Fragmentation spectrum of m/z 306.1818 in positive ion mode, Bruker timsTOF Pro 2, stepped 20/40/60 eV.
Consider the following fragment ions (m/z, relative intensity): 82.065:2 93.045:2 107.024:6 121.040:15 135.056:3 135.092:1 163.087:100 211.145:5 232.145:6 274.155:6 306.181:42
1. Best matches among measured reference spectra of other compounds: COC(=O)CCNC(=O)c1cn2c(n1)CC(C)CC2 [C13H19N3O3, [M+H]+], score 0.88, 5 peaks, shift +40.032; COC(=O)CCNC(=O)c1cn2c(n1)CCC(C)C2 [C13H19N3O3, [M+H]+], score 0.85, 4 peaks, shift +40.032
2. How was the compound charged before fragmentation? [M+H]+
3. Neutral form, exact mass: 305.1739
4. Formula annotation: C16H23N3O3
5. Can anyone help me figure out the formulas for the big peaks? 274.155 C15H20N3O2+, 232.145 C13H18N3O+, 163.087 C9H11N2O+, 121.040 C6H5N2O+, 107.024 C5H3N2O+
6. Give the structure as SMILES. COC(=O)CC1CCCN1C(=O)c1cn2c(n1)CC(C)CC2
